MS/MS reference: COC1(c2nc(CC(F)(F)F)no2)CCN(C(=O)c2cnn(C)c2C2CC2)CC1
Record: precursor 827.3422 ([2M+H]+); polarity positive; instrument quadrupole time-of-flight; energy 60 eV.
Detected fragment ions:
strong (>30%): 149.072
medium (5-30%): 121.076
weak (<5%): 122.082
Collision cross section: 277.8
